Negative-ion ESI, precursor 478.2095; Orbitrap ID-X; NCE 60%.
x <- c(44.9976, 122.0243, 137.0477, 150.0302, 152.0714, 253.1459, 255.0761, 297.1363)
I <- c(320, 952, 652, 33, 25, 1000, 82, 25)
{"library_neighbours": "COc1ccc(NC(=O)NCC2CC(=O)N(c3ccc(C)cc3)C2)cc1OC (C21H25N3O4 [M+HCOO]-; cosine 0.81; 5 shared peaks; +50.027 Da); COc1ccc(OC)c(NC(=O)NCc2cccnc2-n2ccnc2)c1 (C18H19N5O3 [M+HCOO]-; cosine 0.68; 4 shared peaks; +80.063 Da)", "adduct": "[M+HCOO]-", "candidate_formulas": "C16H28F5N5O3 (+0.2 ppm), C24H27N5O3 (-0.2 ppm), C17H33ClN7O2P (-2.1 ppm), C21H33F2NO4S (+3.4 ppm); 56 CHNOPSFCl formulas within 5 ppm", "formula": "C24H27N5O3", "smiles": "COc1ccc(NC(=O)Nc2cccc(-c3ccc(N4CCCCC4)nn3)c2)c(OC)c1", "name": "3-(2,4-DIMETHOXYPHENYL)-1-{3-[6-(PIPERIDIN-1-YL)PYRIDAZIN-3-YL]PHENYL}UREA"}
